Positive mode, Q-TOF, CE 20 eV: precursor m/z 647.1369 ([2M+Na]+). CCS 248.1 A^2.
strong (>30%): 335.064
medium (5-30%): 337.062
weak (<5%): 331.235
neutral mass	312.0744
formula	C14H14F2N2O2S
